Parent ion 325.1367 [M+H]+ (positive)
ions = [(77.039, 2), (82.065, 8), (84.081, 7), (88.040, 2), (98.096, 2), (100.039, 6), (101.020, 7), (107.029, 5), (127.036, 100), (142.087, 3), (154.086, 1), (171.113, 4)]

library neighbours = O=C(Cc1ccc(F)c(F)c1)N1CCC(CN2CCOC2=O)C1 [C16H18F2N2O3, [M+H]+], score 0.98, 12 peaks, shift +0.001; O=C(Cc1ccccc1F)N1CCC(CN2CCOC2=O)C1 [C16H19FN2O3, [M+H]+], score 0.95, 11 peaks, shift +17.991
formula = C16H18F2N2O3
smiles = O=C(Cc1cc(F)ccc1F)N1CCC(CN2CCOC2=O)C1
instrument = Bruker timsTOF Pro 2
collision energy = 60 eV
ccs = 169.7
